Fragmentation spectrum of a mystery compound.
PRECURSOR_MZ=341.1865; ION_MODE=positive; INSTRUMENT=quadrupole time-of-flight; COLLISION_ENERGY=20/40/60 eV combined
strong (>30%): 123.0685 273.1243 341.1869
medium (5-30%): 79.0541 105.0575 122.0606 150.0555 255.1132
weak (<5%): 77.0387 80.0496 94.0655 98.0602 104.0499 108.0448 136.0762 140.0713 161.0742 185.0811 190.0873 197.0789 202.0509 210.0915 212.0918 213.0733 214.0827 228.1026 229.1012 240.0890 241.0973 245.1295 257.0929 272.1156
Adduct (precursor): [M+H]+. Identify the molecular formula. C20H24N2O3. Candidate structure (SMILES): CCc1cc(C(=O)N(c2ccc(OC)cc2)C(C)C2CC2)cc(=O)[nH]1.
